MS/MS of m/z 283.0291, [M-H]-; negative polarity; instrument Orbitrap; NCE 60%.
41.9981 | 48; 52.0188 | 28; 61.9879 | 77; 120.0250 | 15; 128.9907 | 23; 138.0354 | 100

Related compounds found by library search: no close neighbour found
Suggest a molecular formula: C12H10ClFN2O3
Formula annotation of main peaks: 128.9907 C6H3ClF-, 52.0188 C3H2N-, 41.9981 CNO-
Identify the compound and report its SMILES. O=C(O)C1=NN(Cc2ccc(F)cc2Cl)C(=O)CC1
